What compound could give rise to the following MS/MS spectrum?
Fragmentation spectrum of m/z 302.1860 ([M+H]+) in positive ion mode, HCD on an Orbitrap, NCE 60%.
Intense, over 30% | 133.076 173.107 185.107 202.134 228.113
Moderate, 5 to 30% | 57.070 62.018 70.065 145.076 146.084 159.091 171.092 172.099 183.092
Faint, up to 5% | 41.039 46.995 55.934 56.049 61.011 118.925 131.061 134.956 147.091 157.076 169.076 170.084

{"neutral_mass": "301.1790", "precursor_ion": "C17H24N3O2+", "fragments": "228.113 C13H14N3O+, 202.134 C12H16N3+, 185.107 C12H13N2+, 173.107 C11H13N2+, 171.092 C11H11N2+, 145.076 C9H9N2+, 133.076 C8H9N2+, 70.065 C4H8N+", "neutral_losses": "C5H8O2 (a Boc group, as isobutene + CO2) to 202.134", "diagnostic_ions": "70.065 = pyrrolinium (proline/pyrrolidine immonium); 57.070 = butyl cation", "formula": "C17H23N3O2", "rdbe": "8", "groups": "carbamate; benzene ring; pyrrolidine; imidazole", "smiles": "Cn1c(C2CCN(C(=O)OC(C)(C)C)C2)nc2ccccc21", "name": "tert-butyl 3-(1-methyl-1H-1,3-benzodiazol-2-yl)pyrrolidine-1-carboxylate"}
